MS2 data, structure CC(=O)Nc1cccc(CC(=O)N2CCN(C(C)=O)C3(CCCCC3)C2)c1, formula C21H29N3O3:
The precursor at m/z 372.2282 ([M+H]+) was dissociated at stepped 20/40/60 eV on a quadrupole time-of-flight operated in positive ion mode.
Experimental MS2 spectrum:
86.0607, 45 "C4H8NO+";
95.0862, 8 "C7H11+";
103.0873, 6;
106.0656, 16 "C7H8N+";
133.0771, 6 "C8H9N2+";
148.0769, 30 "C9H10NO+";
175.0879, 10 "C10H11N2O+";
176.0717, 14 "C10H10NO2+";
177.1030, 10 "C10H13N2O+";
179.1552, 15 "C11H19N2+";
193.0983, 7 "C10H13N2O2+";
197.1657, 24 "C11H21N2O+";
218.1295, 14 "C12H16N3O+";
219.1138, 33 "C12H15N2O2+";
236.1398, 31;
278.1502, 46 "C14H20N3O3+";
287.1750, 14 "C17H23N2O2+";
312.2074, 20 "C19H26N3O+";
330.2178, 11 "C19H28N3O2+";
372.2286, 100 "C21H30N3O3+"
Collision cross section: 181.1
